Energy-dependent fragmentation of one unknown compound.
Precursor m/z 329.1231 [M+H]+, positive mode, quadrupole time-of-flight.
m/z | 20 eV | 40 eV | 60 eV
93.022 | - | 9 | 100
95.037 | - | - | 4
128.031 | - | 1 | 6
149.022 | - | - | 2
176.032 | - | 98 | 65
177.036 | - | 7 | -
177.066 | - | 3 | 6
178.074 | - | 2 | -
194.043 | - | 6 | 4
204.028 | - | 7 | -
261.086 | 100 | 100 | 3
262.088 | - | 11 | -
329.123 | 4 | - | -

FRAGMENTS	261.086 C11H12F3N2O2+; 176.032 C7H5F3NO+
FORMULA	C14H15F3N4O2
SMILES	CN(CCn1cccn1)C(=O)c1cccc(OCC(F)(F)F)n1
